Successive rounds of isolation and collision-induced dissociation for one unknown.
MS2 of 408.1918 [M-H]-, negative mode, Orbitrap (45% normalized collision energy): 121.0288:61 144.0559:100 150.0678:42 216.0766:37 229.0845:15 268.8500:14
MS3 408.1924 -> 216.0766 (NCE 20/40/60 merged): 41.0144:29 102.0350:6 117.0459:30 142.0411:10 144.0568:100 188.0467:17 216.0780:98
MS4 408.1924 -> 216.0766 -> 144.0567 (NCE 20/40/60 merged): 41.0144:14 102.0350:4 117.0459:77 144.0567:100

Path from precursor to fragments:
C23H26N3O4- -(C12H16O2)-> C11H10N3O2- -(C3H4O2)-> C8H6N3-
FORMULA: C23H27N3O4
SMILES: O=C(OCC)c1nc(NCCc2ccc(OCC)c(OCC)c2)c2ccccc2n1
